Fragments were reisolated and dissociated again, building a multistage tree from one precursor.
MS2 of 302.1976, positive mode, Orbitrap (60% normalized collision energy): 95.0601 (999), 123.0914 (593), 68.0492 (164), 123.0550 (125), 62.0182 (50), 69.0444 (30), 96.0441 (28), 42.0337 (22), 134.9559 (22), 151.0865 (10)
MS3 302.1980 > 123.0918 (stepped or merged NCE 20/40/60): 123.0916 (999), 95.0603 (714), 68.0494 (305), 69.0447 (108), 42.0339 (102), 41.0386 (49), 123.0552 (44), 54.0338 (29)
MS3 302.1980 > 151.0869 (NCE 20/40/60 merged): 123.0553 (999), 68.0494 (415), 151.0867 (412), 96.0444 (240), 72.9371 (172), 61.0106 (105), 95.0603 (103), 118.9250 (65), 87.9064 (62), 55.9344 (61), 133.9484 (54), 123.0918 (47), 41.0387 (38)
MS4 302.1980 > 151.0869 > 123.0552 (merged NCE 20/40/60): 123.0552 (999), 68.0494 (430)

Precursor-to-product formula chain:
C16H24N5O+ -(C9H13N3O)-> C7H11N2+
C16H24N5O+ -(C8H13N3)-> C8H11N2O+ -(C2H4)-> C6H7N2O+
1. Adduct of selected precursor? [M+H]+
2. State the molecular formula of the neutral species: C16H23N5O
3. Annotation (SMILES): c1nc2c(c(OCC)n1)CN(CCc1cnn(CC)c1)CC2
